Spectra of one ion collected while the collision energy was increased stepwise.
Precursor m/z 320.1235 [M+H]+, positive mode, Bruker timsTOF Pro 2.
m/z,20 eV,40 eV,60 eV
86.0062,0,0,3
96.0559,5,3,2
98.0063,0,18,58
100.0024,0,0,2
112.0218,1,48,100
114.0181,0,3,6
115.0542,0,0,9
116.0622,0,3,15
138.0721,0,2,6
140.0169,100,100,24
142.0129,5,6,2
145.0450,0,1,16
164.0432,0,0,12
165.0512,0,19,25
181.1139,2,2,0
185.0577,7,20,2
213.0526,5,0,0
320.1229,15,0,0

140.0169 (C6H6NOS+) is most intense at low collision energy but is overtaken by 112.0218 (C5H6NS+) at high collision energy.
- Annotate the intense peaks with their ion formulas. 145.0450 C10H6F+, 140.0169 C6H6NOS+, 112.0218 C5H6NS+, 98.0063 C4H4NS+
- Best-fit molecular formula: C16H18FN3OS
- Canonical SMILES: O=C(CCc1nccs1)N1CCN(c2ccccc2F)CC1
